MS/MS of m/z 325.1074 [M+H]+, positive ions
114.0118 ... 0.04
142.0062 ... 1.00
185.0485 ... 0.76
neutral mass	324.0989
formula	C14H17ClN4O3
precursor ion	C14H18ClN4O3+
fragments	185.0485 C8H10ClN2O+; 142.0062 C6H5ClNO+; 114.0118 C5H5ClN+
smiles	O=C(NCCn1cnc(C(=O)OCC)c1)c1cc(Cl)cn1C
instrument	Bruker timsTOF Pro 2
collision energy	40 eV
ccs	176.4
